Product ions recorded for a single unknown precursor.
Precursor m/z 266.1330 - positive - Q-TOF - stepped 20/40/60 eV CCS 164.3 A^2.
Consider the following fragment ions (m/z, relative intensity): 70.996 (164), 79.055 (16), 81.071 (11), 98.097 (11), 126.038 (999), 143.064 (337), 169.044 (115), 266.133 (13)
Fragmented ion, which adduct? [M+H]+
What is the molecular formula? C13H19N3OS
Candidate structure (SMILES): C#CC(NC(=O)NCc1csc(CC)n1)C(C)C
